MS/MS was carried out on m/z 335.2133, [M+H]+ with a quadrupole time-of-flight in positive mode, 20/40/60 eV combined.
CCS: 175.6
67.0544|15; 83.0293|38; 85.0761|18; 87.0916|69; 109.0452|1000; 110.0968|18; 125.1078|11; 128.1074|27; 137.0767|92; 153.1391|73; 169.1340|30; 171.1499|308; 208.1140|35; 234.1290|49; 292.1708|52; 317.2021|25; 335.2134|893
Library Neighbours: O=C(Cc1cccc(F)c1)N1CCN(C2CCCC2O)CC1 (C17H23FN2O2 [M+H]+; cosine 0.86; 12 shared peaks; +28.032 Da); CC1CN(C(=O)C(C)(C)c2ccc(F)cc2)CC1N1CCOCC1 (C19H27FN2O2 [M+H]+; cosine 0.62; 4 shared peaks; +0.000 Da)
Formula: C19H27FN2O2
Precursor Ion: C19H28FN2O2+
Diagnostic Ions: 109.0452 = fluorobenzyl
Smiles: c1ccc(F)cc1CC(C)C(=O)N1CCN(C2CCCC2O)CC1
